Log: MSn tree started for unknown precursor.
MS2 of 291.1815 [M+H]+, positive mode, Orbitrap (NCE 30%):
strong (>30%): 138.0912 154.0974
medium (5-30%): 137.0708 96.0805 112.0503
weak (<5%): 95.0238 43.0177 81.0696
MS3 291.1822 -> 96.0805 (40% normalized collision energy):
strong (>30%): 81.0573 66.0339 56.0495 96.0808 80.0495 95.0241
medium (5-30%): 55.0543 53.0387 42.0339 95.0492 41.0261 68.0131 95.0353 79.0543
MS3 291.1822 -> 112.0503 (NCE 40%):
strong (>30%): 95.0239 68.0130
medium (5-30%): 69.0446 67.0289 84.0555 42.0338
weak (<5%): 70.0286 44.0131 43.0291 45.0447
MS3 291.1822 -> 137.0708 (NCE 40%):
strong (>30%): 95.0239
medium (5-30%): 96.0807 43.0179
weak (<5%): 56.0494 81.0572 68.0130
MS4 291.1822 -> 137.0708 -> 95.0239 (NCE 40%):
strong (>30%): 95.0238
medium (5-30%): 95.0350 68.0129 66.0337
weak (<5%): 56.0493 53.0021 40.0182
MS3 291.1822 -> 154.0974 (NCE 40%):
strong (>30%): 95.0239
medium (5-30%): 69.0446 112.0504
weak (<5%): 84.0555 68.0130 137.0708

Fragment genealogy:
C15H23N4O2+ -(C9H13N3O2)-> C6H10N+
C15H23N4O2+ -(C11H17NO)-> C4H6N3O+
C15H23N4O2+ -(C8H14N2O)-> C7H9N2O+ -(C3H6)-> C4H3N2O+
C15H23N4O2+ -(C8H11NO)-> C7H12N3O+
formula: C15H22N4O2
smiles: Cc1noc(C)c1C(C)(C)NC(=O)c1cnn(C(C)C)c1
